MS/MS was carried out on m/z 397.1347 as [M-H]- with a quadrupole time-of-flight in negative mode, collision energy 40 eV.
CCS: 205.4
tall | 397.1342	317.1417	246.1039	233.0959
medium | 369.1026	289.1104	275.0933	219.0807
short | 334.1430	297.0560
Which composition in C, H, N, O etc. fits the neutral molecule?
C20H22N4O3S
Major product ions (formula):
369.1026 C18H17N4O3S-; 317.1417 C19H17N4O-; 289.1104 C17H13N4O-
Output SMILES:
S(C)(=O)(=O)c1ccc2ncnc(Nc3ccc(C(=O)N(CC)CC)cc3)c2c1
Name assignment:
N,N-diethyl-4-[(6-methanesulfonylquinazolin-4-yl)amino]benzamide
